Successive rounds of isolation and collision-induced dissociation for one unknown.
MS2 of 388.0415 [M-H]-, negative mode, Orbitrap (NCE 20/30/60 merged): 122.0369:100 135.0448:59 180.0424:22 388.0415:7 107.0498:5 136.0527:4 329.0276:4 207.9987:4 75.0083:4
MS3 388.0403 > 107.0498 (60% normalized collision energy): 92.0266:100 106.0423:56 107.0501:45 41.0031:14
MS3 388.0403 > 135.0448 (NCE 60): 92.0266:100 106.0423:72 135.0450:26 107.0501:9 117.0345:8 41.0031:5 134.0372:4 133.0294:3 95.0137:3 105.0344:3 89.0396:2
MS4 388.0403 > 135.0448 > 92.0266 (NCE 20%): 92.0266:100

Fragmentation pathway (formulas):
C19H15ClNO4S- -(C12H8ClNO3S)-> C7H7O-
C19H15ClNO4S- -(C11H8ClNO2S)-> C8H7O2- -(C2H3O)-> C6H4O-
From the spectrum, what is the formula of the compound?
C19H16ClNO4S
Compound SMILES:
O=C(O)COc1ccc(OCc2nc(-c3ccccc3Cl)cs2)cc1C
